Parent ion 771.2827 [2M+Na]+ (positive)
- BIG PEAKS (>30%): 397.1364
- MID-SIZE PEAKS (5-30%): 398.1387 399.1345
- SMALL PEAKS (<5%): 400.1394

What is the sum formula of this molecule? C20H23FN2O2S. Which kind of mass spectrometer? Bruker timsTOF Pro 2. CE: 20 eV. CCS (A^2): 277.1.
